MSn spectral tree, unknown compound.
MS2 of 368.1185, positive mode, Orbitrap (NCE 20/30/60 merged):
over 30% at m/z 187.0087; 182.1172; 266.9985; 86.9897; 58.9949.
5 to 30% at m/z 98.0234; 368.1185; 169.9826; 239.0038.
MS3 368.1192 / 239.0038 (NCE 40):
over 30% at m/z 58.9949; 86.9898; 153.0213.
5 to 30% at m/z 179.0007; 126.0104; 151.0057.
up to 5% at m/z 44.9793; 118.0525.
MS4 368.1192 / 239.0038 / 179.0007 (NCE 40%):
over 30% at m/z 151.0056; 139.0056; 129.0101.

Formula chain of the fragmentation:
C17H23ClN3O2S+, minus C7H15NO gives C10H8ClN2OS+, minus C2H4S gives C8H4ClN2O+
1. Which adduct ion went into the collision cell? [M+H]+
2. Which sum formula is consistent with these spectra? C17H22ClN3O2S
3. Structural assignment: CCCCCCNC(=O)CC1SC(Nc2ccc(Cl)cc2)=NC1=O
